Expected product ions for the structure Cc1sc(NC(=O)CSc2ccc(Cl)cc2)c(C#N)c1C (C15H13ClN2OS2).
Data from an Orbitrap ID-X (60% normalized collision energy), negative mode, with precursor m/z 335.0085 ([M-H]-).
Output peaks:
# > 30 %
142.9719 [C6H4ClS-], 124.0220 [C6H6NS-]
# 5–30 %
156.9876 [C7H6ClS-], 150.0248
# ≤ 5 %
167.9939 [C7H6NS2-], 136.0219 [C7H6NS-], 111.0001 [C6H4Cl-], 65.0139
